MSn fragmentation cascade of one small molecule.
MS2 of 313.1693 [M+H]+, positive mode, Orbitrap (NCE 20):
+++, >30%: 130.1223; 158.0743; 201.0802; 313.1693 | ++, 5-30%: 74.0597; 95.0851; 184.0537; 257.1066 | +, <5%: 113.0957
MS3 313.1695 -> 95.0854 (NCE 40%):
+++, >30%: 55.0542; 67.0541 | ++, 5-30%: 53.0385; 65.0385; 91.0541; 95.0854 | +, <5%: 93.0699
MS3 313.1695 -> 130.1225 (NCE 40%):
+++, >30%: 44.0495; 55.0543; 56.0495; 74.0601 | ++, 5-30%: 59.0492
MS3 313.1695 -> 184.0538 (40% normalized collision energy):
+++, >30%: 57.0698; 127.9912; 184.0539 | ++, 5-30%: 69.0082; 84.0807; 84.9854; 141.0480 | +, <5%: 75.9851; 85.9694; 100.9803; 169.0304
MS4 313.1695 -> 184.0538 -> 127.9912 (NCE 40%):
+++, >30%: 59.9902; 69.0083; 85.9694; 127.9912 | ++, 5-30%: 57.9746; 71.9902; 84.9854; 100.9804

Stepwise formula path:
C14H25N4O2S+ -(C7H14N4O2S)-> C7H11+
C14H25N4O2S+ -(C7H9N3OS)-> C7H16NO+
C14H25N4O2S+ -(C7H15NO)-> C7H10N3OS+ -(C4H8)-> C3H2N3OS+
{"formula": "C14H24N4O2S", "smiles": "CC1(C)CC(NC(=O)Nc2nnc(C(C)(C)C)s2)CCO1"}
